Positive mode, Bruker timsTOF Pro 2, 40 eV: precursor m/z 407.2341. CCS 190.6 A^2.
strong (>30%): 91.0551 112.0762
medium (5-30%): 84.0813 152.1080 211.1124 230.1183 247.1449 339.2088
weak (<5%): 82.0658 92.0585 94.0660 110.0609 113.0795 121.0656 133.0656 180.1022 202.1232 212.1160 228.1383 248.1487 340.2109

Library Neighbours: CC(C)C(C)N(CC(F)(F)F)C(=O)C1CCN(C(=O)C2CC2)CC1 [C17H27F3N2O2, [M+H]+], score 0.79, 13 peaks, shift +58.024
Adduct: [M+H]+
Candidate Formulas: C17H34F4N2O2S (-2.2 ppm), C25H30N2O3 (+2.9 ppm), C13H30F4N8S (+4.4 ppm), C17H31FN4O6 (+10.0 ppm); 68 CHNOPSFCl formulas within 10 ppm
Formula: C25H30N2O3
Fragments: 339.2088 C21H27N2O2+; 211.1124 C15H15O+; 112.0762 C6H10NO+; 91.0551 C7H7+; 84.0813 C5H10N+
Diagnostic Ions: 91.0551 = benzyl/tropylium, 84.0813 = tetrahydropyridinium (piperidine type)
Smiles: O=C(NCCc1ccc(OCc2ccccc2)cc1)C1CCN(C(=O)C2CC2)CC1
